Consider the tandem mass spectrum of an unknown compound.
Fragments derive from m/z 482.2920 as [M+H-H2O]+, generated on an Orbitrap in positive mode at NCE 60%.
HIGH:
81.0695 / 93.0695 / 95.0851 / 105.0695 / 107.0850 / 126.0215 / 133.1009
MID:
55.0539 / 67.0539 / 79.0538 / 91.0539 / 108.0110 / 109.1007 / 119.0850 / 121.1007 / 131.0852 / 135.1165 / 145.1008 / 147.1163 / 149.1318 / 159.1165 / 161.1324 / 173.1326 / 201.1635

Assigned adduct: [M+H-H2O]+. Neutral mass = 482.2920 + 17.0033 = 499.2953 Da.
Mass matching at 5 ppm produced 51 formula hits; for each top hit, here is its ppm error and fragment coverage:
C27H38FN5O3 -1.2 ppm, 100%
C22H38F5N5O2 +1.4 ppm, 100%
C22H41N7O4S +2.4 ppm, 100%
C26H45NO6S -2.9 ppm, 100%
Explained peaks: C26H45NO6S ties C27H38FN5O3. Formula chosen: C26H45NO6S (-2.9 ppm, RDBE 5).
Key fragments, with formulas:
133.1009 C10H13+, loss of C16H31NO5S
126.0215 C2H8NO3S+, loss of C24H36O2
107.0850 C8H11+, loss of C18H33NO5S
105.0695 C8H9+, loss of C18H35NO5S
95.0851 C7H11+, loss of C19H33NO5S
93.0695 C7H9+, loss of C19H35NO5S
81.0695 C6H9+, loss of C20H35NO5S
Which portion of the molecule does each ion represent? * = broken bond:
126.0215 *NCCS(=O)(=O)O
Which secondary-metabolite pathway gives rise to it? Terpenoids; Steroids
Hence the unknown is CC(CCC(=O)NCCS(=O)(=O)O)C1CCC2C3C(O)CC4CC(O)CCC4(C)C3CCC12C, corresponding to C26H45NO6S.
